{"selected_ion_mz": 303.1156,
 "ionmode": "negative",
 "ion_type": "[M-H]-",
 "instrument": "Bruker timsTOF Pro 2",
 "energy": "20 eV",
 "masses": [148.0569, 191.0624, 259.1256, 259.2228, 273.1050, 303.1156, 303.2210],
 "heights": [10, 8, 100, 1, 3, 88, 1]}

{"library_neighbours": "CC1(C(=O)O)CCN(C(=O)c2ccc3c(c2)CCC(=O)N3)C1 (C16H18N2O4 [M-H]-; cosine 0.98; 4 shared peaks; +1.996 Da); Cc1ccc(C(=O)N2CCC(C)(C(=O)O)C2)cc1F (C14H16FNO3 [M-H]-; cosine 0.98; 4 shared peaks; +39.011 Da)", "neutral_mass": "304.1223", "candidate_formulas": "C8H19ClF2N6O2 (+0.9 ppm), C16H17FN2O3 (+1.8 ppm), C14H17ClN6 (+8.4 ppm); 44 CHNOPSFCl formulas within 10 ppm", "formula": "C16H17FN2O3", "neutral_losses": "CH2O (formaldehyde) to 273.1050; CO2 (carbon dioxide) to 259.1256", "groups": "carboxylic acid, amide, benzene ring, indole, pyrrolidine, aryl fluoride", "smiles": "Cc1ccc(F)c2[nH]c(C(=O)N3CCC(C)(C(=O)O)C3)cc12"}
